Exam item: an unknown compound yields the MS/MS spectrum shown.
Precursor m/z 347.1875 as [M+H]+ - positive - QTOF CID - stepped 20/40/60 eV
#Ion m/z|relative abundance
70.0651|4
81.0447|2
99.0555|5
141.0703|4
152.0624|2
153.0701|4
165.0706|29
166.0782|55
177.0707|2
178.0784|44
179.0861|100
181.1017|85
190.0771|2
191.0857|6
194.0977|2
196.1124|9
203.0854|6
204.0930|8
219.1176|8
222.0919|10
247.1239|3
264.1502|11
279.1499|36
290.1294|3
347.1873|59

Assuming [M+H]+, what neutral mass results? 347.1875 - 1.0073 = 346.1802 Da.
Formula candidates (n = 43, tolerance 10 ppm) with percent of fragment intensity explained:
C18H23FN4O2 -0.8 ppm, 80%
C9H25F2N8O2P -1.1 ppm, 82%
C21H22N4O +2.5 ppm, 99%
C11H20F2N10O +3.6 ppm, 97%
C14H19FN10 +6.9 ppm, 87%
Of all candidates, C21H22N4O explains the product ions best (+2.5 ppm, RDBE 13).
Fragment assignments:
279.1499 C18H19N2O+, loss of C3H4N2
181.1017 C14H13+, loss of C7H10N4O
179.0861 C14H11+, loss of C7H12N4O
178.0784 C14H10+, loss of C7H13N4O
166.0782 C13H10+, loss of C8H13N4O
The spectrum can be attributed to 3-cyclopropyl-1-({4'-[(1H-imidazol-1-yl)methyl]-[1,1'-biphenyl]-2-yl}methyl)urea, C21H22N4O, O=C(NCc1ccccc1-c1ccc(Cn2ccnc2)cc1)NC1CC1.
